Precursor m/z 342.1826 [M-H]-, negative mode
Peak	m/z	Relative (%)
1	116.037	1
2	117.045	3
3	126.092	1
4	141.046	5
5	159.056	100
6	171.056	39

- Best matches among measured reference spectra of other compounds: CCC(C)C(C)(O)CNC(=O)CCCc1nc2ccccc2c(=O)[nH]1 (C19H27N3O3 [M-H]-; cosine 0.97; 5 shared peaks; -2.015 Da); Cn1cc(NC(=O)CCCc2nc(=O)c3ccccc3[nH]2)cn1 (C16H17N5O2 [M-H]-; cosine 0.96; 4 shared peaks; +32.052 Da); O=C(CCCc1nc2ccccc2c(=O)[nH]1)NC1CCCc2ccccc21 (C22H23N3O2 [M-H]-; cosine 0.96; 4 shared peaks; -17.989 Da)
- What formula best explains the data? C19H25N3O3
- Which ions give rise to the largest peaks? 171.056 C10H7N2O-, 159.056 C9H7N2O-, 141.046 C9H5N2-
- What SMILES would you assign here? O=C(CCCc1nc2ccccc2c(=O)[nH]1)NCC(O)C1CCCC1
- Instrument: Bruker timsTOF Pro 2
- Which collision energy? 60 eV
- Collision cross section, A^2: 186.2
